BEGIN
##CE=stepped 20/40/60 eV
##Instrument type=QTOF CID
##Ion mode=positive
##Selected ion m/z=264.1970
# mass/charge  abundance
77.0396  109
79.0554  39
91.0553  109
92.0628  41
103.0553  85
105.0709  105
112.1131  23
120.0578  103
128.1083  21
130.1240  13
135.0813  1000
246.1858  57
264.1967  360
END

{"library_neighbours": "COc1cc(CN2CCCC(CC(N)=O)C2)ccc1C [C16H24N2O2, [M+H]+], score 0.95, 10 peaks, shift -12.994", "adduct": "[M+H]+", "neutral_mass": "263.1885", "formula": "C16H25NO2", "fragments": "135.0813 C9H11O+; 120.0578 C8H8O+; 105.0709 C8H9+; 91.0553 C7H7+; 77.0396 C6H5+", "diagnostic_ions": "91.0553 = benzyl/tropylium, 77.0396 = phenyl", "smiles": "CCC1(O)CCN(Cc2ccc(C)c(OC)c2)CC1"}
